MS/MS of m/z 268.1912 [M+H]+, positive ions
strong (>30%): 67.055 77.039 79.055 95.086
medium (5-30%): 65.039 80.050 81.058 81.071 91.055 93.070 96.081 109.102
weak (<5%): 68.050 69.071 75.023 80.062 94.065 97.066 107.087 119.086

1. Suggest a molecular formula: C15H25NO3
2. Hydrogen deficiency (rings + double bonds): 4
3. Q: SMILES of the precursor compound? O=C(CC1CC2CCC1C2)NC1CC(CO)(CO)C1
4. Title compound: 2-{bicyclo[2.2.1]heptan-2-yl}-N-[3,3-bis(hydroxymethyl)cyclobutyl]acetamide
5. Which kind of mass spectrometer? Bruker timsTOF Pro 2
6. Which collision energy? 60 eV
7. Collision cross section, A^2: 168.9
